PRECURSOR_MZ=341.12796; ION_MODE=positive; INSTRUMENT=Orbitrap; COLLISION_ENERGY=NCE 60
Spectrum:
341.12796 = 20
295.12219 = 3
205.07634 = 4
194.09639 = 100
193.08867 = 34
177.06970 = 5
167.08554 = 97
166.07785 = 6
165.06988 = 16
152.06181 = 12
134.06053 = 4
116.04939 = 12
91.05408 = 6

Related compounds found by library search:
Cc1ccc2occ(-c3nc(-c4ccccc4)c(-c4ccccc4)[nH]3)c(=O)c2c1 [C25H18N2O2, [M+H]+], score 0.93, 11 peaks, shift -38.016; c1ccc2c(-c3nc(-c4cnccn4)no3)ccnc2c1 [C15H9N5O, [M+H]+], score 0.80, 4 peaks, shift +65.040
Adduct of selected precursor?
[M+H]+
Neutral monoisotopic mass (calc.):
340.1212
Formula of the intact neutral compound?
C22H16N2O2
Peak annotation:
295.12219 C21H15N2+
What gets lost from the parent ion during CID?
CH2O2 (formic acid (or H2O + CO)) to 295.12219
Candidate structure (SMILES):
O=C(O)c1ccc(-c2nc(-c3ccccc3)c(-c3ccccc3)[nH]2)cc1
Record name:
4-(4,5-Diphenyl-1H-imidazol-2-yl)benzoic Acid
